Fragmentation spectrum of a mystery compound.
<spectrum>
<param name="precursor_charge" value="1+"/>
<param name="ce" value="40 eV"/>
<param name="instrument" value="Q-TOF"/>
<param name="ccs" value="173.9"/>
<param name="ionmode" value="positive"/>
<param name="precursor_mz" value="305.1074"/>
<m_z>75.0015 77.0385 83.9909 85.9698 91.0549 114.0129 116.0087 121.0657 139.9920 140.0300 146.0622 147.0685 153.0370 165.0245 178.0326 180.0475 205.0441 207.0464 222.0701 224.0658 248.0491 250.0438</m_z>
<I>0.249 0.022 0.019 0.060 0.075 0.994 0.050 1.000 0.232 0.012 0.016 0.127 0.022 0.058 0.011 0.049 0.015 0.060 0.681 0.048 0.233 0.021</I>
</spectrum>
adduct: [M+H]+
formula: C14H16N4O2S
groups: methoxy, urea, benzene ring
smiles: COc1cccc(Cc2nnc(NC(=O)NC3CC3)s2)c1
